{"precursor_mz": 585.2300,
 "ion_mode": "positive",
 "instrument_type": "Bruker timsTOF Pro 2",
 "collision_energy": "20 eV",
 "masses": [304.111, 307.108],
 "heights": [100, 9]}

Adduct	[2M+Na]+
Formula	C13H19N3O2S
Rdbe	6
